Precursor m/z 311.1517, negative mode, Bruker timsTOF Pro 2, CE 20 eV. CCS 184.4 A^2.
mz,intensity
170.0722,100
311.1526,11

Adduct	[M-H]-
Formula	C17H20N4O2
Smiles	O=C(Nc1cnc(-c2ccccc2)nc1)NC1CCCOCC1
